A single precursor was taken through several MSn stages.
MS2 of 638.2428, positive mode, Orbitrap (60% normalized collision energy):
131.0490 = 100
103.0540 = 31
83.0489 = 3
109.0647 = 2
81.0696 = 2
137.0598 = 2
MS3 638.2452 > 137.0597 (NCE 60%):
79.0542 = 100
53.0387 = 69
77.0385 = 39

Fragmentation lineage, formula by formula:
C30H40NO14+ -(C22H31NO12)-> C8H9O2+
Q: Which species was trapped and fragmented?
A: [M+NH4]+
Q: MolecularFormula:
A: C30H36O14
Q: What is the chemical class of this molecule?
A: Lipids and lipid-like molecules > Prenol lipids > Terpene glycosides
Q: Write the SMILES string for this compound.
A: CC1=CC(=O)C2(OC3OC(C)C(O)C(O)C3OC(=O)C=Cc3ccccc3)C=COC(OC3OC(CO)C(O)C(O)C3O)C12
